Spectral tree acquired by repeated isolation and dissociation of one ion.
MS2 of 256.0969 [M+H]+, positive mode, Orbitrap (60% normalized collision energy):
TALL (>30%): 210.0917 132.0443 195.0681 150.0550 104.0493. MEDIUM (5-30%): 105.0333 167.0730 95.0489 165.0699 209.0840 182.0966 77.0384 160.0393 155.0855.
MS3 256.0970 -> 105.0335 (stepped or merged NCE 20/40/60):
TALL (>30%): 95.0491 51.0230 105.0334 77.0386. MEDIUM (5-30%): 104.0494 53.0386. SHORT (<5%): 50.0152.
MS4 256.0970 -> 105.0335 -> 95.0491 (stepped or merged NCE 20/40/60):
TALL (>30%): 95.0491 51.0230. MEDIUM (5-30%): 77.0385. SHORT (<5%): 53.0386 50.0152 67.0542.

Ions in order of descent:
C15H14NO3+ -(C8H9NO2)-> C7H5O+
formula	C15H13NO3
class	Benzophenones
name	Amfenac
smiles	Nc1c(CC(=O)O)cccc1C(=O)c1ccccc1
